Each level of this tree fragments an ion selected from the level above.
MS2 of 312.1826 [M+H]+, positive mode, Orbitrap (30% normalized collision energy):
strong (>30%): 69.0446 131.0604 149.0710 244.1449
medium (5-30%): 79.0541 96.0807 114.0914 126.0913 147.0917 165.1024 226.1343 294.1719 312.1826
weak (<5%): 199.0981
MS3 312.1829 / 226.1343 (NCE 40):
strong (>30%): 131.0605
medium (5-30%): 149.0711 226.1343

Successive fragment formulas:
C17H22N5O+, minus C3H6N2O gives C14H16N3+
- Formula: C17H21N5O
- Which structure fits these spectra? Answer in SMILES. OC1CC(Cn2cccn2)CC1NCc1cc2ccccn2n1
- Which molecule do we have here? rac-(1R,2R)-4-[(1H-pyrazol-1-yl)methyl]-2-[({pyrazolo[1,5-a]pyridin-2-yl}methyl)amino]cyclopentan-1-ol
